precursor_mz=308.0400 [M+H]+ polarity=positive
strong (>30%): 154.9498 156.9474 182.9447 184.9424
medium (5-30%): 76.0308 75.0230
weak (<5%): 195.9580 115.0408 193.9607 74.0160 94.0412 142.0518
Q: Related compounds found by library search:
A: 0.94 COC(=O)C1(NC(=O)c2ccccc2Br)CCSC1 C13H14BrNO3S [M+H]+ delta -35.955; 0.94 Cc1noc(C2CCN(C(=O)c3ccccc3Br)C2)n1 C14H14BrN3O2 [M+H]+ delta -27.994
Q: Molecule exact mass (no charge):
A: 307.0320
Q: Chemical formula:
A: C13H14BrN3O
Q: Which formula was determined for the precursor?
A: C13H15BrN3O+
Q: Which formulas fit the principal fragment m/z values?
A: 182.9447 C7H4BrO+; 154.9498 C6H4Br+; 76.0308 C6H4+
Q: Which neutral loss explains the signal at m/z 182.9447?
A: C6H11N3
Q: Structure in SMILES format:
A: n1(C(C)C)cc(NC(=O)c2ccccc2Br)cn1
Q: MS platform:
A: Bruker timsTOF Pro 2
Q: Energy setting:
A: 60 eV
Q: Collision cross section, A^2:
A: 164.6
